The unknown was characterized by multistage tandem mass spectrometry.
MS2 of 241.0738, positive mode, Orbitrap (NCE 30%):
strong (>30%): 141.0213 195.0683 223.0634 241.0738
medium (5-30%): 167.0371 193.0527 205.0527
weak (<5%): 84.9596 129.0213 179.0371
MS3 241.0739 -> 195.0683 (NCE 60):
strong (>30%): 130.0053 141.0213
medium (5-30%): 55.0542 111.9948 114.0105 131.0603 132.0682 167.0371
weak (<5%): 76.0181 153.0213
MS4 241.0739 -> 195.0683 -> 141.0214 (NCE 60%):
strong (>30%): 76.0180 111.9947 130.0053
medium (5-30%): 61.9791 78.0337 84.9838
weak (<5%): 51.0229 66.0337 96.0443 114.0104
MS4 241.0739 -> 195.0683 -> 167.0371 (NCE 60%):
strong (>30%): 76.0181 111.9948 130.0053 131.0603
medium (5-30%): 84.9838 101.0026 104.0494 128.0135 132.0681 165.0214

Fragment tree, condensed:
C11H14ClN2O2+ -(CH2O2)-> C10H12ClN2+ -(C4H6)-> C6H6ClN2+
C11H14ClN2O2+ -(CH2O2)-> C10H12ClN2+ -(C2H4)-> C8H8ClN2+
- which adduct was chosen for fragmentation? [M+H]+
- What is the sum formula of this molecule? C11H13ClN2O2
- Name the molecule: 1-(5-chloropyridin-2-yl)piperidine-4-carboxylic acid
- What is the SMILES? O=C(O)C1CCN(c2ccc(Cl)cn2)CC1
